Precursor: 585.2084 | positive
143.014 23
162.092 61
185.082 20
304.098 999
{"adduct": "[2M+Na]+", "neutral_mass": "281.1086", "formula": "C14H19NO3S", "fragments": "304.098 C14H19NNaO3S+; 162.092 C10H12NO+", "smiles": "Cc1cc(C)c2c(c1)N(S(=O)(=O)C1(C)CC1)CCO2", "instrument": "Bruker timsTOF Pro 2", "collision_energy": "20/40/60 eV combined", "ccs": "220.7"}
